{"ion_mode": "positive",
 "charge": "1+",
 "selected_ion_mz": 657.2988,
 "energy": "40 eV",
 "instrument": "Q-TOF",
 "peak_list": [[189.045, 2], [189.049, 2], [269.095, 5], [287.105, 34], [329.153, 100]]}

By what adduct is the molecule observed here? [2M+H]+. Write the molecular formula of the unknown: C16H17FN6O. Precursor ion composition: C32H35F2N12O2+. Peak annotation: 287.105 C13H12FN6O+, 269.095 C13H10FN6+. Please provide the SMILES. CC(C)n1cnnc1CNC(=O)c1ccn(-c2cccc(F)c2)n1.
